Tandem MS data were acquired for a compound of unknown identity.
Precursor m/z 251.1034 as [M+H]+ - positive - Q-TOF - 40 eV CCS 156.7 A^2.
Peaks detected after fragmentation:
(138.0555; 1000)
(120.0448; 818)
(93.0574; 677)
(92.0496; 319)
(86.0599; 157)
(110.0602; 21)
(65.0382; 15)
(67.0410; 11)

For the [M+H]+ case the neutral comes to 251.1034 - 1.0073 = 250.0961 Da.
Against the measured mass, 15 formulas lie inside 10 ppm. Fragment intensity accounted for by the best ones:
C13H10N6 -2.3 ppm, 67%
C12H14N2O4 +3.1 ppm, 100%
C10H11FN6O -6.9 ppm, 100%
Coverage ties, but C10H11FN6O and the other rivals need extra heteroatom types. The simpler C12H14N2O4 is right (+3.1 ppm; RDBE 7).
Peak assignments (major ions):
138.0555 C7H8NO2+, loss of C5H7NO2
120.0448 C7H6NO+, loss of C5H9NO3
93.0574 C6H7N+, loss of C6H8NO4
92.0496 C6H6N+, loss of C6H9NO4
86.0599 C4H8NO+, loss of C8H7NO3
Annotation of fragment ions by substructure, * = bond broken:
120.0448 *C(=O)Cc1cccnc1
93.0574 *Cc1cccnc1
92.0496 *Cc1cccnc1
86.0599 *C1COCCN1*
All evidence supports C12H14N2O4 with the connectivity OC(=O)C1COCCN1C(=O)Cc1cccnc1.
